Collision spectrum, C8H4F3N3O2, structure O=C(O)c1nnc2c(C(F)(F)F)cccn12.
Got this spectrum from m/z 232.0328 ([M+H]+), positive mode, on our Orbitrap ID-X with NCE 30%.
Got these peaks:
tall [over 30%]: m/z 168.036 [C7H4F2N3+] / 188.043 [C7H5F3N3+] / 232.032 [C8H5F3N3O2+]
medium [5 to 30%]: m/z 146.035 [C7H4N3O+]
short [up to 5%]: m/z 146.021 / 148.030 [C7H3FN3+]
